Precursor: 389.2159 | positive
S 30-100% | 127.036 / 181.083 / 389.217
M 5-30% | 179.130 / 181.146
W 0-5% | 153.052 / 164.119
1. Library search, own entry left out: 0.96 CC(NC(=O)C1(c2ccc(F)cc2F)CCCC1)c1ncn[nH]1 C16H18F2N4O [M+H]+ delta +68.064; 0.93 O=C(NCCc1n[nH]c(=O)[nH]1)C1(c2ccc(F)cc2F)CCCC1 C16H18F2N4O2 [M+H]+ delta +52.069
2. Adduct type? [M+H]+
3. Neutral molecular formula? C21H26F2N4O
4. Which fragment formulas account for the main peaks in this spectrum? 181.083 C11H11F2+, 179.130 C9H15N4+, 127.036 C7H5F2+
5. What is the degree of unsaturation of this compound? 10
6. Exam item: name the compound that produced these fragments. 1-[1-(3,5-difluorophenyl)cyclopentanecarbonyl]-4-(5-ethyl-1H-1,2,4-triazol-3-yl)piperidine
7. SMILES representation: CCc1nc(C2CCN(C(=O)C3(c4cc(F)cc(F)c4)CCCC3)CC2)n[nH]1
8. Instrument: Bruker timsTOF Pro 2
9. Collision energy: 20/40/60 eV combined
10. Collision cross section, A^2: 184.3
